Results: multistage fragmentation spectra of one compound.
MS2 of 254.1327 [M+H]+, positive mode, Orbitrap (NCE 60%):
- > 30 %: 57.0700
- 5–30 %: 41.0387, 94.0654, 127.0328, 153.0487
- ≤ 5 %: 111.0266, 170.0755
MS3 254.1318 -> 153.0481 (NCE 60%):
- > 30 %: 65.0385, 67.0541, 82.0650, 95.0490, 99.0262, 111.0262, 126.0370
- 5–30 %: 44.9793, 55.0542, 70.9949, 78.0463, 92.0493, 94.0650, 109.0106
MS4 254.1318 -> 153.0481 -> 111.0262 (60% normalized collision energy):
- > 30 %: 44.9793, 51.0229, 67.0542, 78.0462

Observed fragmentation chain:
C12H20N3OS+ -(C5H11NO)-> C7H9N2S+ -(CH2N2)-> C6H7S+
Question: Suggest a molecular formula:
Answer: C12H19N3OS
Question: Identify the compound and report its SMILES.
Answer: CC(C)(C)C(=O)Nc1nc2c(s1)CC(N)CC2
